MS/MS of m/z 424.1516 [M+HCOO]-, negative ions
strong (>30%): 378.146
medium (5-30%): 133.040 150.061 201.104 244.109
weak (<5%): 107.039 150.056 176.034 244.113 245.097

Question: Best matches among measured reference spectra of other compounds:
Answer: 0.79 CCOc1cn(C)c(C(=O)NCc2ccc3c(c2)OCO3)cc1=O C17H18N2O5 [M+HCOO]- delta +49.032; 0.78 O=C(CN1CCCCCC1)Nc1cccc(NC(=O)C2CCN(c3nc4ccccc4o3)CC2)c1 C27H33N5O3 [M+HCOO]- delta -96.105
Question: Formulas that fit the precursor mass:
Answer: C21H21N3O4 (+0.5 ppm), C14H26N3O7P (+6.8 ppm), C16H27FNO6P (-6.9 ppm); 92 CHNOPSFCl formulas within 10 ppm
Question: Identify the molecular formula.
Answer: C21H21N3O4
Question: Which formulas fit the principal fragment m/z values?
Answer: 378.146 C21H20N3O4-; 244.109 C13H14N3O2-; 201.104 C12H13N2O-; 150.056 C8H8NO2-; 133.040 C7H5N2O-
Question: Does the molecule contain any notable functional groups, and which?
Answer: ester; amide; benzene ring; piperidine
Question: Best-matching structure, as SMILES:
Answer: NC(=O)C(OC(=O)C1CCN(c2nc3ccccc3o2)CC1)c1ccccc1
Question: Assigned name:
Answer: carbamoyl(phenyl)methyl 1-(1,3-benzoxazol-2-yl)piperidine-4-carboxylate
Question: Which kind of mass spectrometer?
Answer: Bruker timsTOF Pro 2
Question: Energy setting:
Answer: stepped 20/40/60 eV
Question: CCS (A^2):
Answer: 208.9
